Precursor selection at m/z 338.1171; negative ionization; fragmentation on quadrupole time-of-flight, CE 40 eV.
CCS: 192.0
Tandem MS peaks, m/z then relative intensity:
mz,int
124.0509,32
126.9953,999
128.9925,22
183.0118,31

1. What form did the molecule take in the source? [M-H]-
2. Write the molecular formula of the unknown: C17H22ClNO4
3. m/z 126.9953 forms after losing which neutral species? C11H17NO3
4. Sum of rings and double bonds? 7
5. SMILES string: CC1(C)CN(CCOc2ccc(C(=O)O)cc2Cl)C2COCC21
